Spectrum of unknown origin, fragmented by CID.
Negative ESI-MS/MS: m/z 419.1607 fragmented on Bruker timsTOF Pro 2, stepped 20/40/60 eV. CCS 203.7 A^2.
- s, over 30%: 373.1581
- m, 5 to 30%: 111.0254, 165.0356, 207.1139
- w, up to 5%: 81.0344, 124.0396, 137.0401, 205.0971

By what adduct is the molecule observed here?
[M+HCOO]-
Best-fit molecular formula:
C20H23FN2O4
Resolved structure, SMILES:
Cc1occc1C(=O)NC1CCN(C(=O)C(C)Oc2cccc(F)c2)CC1
